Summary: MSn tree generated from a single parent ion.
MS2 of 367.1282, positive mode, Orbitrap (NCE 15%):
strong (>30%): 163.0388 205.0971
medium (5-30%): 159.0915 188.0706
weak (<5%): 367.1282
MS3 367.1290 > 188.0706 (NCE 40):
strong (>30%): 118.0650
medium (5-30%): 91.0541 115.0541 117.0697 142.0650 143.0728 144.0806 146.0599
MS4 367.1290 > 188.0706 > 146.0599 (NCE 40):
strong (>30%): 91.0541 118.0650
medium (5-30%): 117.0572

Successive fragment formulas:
C20H19N2O5+ -(C9H9NO3)-> C11H10NO2+ -(C2H2O)-> C9H8NO+
What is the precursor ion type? [M+H]+
What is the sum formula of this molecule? C20H18N2O5
Which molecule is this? N-Caffeoyltryptophan
Structural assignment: O=C(C=Cc1ccc(O)c(O)c1)NC(Cc1c[nH]c2ccccc12)C(=O)O
It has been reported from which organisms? Coffea canephora
